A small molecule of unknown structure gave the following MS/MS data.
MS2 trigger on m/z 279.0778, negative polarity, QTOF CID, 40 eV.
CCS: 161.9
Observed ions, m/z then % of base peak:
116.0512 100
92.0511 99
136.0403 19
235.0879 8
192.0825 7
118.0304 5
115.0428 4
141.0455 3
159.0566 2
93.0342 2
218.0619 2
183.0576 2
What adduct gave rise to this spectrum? [M-H]-. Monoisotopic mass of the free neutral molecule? 280.0848. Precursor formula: C16H11N2O3-. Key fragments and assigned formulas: 235.0879 C15H11N2O-; 136.0403 C7H6NO2-; 118.0304 C7H4NO-; 116.0512 C8H6N-; 115.0428 C8H5N-; 92.0511 C6H6N-. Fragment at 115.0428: C8H5N-. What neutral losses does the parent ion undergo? CO2 (carbon dioxide) to 235.0879. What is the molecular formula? C16H12N2O3. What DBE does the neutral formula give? 12. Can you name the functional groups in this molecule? carboxylic acid, amide, benzene ring, indole. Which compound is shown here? 4-(1H-indole-7-amido)benzoic acid. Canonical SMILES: O=C(O)c1ccc(NC(=O)c2cccc3cc[nH]c23)cc1.
